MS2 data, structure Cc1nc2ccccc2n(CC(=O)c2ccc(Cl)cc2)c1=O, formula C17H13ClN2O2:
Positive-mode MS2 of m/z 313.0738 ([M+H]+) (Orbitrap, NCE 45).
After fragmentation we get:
{"ions": [[125.0151, 37, "C7H6Cl+"], [131.0602, 100, "C8H7N2+"], [132.0681, 33, "C8H8N2+"], [134.0598, 7], [138.9944, 80, "C7H4ClO+"], [145.0758, 39, "C9H9N2+"], [146.0837, 81, "C9H10N2+"], [160.0630, 23, "C9H8N2O+"], [173.0712, 6, "C10H9N2O+"], [174.0787, 76, "C10H10N2O+"], [218.0837, 9, "C15H10N2+"], [242.0601, 8], [243.0681, 13], [271.0631, 23, "C15H12ClN2O+"], [285.0789, 38, "C16H14ClN2O+"], [313.0736, 47, "C17H14ClN2O2+"]]}
